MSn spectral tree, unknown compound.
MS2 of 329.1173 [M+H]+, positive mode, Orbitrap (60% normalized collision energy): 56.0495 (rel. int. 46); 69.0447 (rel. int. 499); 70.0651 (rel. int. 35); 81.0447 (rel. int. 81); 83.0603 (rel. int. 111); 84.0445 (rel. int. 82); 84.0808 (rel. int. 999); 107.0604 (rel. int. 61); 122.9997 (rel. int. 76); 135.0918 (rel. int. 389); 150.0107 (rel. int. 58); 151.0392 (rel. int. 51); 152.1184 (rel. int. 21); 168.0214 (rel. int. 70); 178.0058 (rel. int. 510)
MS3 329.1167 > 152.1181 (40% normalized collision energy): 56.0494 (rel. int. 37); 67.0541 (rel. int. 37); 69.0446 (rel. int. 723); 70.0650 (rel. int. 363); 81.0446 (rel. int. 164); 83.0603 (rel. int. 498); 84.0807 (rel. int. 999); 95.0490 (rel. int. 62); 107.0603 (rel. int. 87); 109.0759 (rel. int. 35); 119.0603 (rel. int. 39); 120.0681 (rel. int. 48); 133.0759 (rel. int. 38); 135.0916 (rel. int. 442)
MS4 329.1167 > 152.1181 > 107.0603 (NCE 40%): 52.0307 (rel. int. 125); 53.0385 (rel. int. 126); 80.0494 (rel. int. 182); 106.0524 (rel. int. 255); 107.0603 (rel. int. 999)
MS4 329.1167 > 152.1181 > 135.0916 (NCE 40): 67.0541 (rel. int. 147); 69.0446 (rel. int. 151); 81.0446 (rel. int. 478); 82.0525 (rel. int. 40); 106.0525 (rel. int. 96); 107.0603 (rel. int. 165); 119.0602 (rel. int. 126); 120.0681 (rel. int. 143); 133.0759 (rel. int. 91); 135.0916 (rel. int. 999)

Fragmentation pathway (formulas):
C17H18ClN4O+ -(C9H4ClNO)-> C8H14N3+ -(C2H7N)-> C6H7N2+
C17H18ClN4O+ -(C9H4ClNO)-> C8H14N3+ -(H3N)-> C8H11N2+
- Neutral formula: C17H17ClN4O
- Structure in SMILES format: O=C(c1cc2cc(Cl)ccc2[nH]1)N1CCCCC1c1ncc[nH]1
